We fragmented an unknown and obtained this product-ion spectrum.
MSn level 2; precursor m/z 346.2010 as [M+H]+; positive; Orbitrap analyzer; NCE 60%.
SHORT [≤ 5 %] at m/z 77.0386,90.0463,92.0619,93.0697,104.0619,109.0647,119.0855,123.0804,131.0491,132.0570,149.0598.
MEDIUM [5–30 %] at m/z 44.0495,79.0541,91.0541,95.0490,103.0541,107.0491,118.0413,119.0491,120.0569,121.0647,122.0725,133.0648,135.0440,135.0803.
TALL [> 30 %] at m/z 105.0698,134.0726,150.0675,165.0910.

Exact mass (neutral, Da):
345.1940
Major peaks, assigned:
165.0910 C10H13O2+; 150.0675 C9H10O2+; 105.0698 C8H9+
Suggest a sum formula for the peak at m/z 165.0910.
C10H13O2+
MolecularFormula:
C20H27NO4
What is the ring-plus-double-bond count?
8
Which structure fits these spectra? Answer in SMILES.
OC(CNCCc1ccc(OC)c(OC)c1)COc1cccc(C)c1
Known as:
Bevantolol
